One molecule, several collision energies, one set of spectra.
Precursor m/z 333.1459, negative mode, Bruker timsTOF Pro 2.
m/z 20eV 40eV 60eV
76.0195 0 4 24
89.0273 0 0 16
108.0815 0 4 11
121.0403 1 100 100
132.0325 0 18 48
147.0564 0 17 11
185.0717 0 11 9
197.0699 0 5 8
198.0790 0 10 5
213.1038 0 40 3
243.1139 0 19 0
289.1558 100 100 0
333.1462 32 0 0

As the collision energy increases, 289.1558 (C16H21N2O3-) gives way to 121.0403 (C6H5N2O-) as the dominant ion.
ADDUCT	[M-H]-
FRAGMENTS	289.1558 C16H21N2O3-; 243.1139 C14H15N2O2-; 213.1038 C13H13N2O-; 185.0717 C11H9N2O-; 147.0564 C8H7N2O-; 132.0325 C7H4N2O-; 121.0403 C6H5N2O-; 108.0815 C7H10N-
FORMULA	C17H22N2O5
SMILES	C(=O)(O)c1ccc(C(=O)NC2CC(OCC)C23CCOCC3)nc1
